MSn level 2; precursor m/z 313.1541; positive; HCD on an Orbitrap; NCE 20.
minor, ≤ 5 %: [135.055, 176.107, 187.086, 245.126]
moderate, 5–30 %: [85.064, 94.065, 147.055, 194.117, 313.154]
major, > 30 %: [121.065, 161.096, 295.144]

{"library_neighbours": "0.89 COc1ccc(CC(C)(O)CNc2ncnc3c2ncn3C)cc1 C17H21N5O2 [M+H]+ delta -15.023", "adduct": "[M+H]+", "formula": "C18H20N2O3", "precursor_ion": "C18H21N2O3+", "fragments": "295.144 C18H19N2O2+; 161.096 C11H13O+; 121.065 C8H9O+", "smiles": "COc1ccc(CC(C)(O)CNc2nc3ccccc3o2)cc1"}
